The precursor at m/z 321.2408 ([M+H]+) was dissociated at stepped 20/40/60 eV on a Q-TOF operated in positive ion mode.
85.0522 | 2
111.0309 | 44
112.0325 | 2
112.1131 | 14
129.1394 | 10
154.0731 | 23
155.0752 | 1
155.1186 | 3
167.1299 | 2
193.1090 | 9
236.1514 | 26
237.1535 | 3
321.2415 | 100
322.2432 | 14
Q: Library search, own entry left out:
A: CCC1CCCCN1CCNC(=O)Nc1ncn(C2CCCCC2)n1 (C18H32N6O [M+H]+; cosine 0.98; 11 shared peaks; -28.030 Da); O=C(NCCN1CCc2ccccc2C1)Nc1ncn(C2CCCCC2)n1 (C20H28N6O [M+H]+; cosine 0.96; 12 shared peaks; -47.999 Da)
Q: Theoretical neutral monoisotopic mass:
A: 320.2325
Q: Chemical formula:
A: C16H28N6O
Q: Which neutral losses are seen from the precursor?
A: C5H11N (piperidine) to 236.1514
Q: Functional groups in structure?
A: tertiary amine, urea, piperidine
Q: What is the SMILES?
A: O=C(NCCN1CCCCC1)Nc1ncn(C2CCCCC2)n1
